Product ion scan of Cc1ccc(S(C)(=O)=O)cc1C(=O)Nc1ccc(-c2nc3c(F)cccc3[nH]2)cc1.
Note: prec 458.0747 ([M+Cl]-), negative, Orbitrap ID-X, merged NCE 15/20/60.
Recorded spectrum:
Abundant: m/z 78.9854 [CH3O2S-] 252.0579 422.0980 [C22H17FN3O3S-]
Less abundant: m/z 63.9620 [O2S-] 169.0325 [C8H9O2S-] 225.0708 300.1071 343.1129 [C21H14FN3O-]
